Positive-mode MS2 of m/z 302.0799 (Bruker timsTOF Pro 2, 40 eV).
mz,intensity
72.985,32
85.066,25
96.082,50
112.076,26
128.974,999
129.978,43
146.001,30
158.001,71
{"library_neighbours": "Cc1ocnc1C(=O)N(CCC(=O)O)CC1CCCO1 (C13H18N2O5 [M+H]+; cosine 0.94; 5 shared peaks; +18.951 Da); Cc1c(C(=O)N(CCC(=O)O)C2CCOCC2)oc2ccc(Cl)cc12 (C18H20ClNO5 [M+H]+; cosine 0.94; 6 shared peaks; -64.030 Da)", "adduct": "[M+H]+", "candidate_formulas": "C13H16ClNO5 (+3.1 ppm), C12H16NO6P (+3.7 ppm), C19H11NO3 (-4.2 ppm), C10H13FN5O3P (-4.6 ppm), C20H9F2N (+7.7 ppm); 50 CHNOPSFCl formulas within 10 ppm", "formula": "C13H16ClNO5", "fragments": "158.001 C6H5ClNO2+; 146.001 C5H5ClNO2+; 128.974 C5H2ClO2+; 96.082 C6H10N+; 72.985 C3H2Cl+", "smiles": "O=C(O)CCN(CC1CCCO1)C(=O)c1ccc(Cl)o1", "name": "3-[1-(5-chlorofuran-2-yl)-N-[(oxolan-2-yl)methyl]formamido]propanoic acid"}
